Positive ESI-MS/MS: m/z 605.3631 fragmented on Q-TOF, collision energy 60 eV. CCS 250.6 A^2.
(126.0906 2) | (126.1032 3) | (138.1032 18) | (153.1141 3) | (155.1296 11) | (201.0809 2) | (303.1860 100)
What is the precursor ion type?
[2M+H]+
What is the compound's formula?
C13H26N4O2S
Major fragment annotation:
155.1296 C7H15N4+, 138.1032 C7H12N3+, 126.1032 C6H12N3+
Structure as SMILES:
CC(C)c1nnc(CNS(=O)(=O)CCC(C)(C)C)n1C
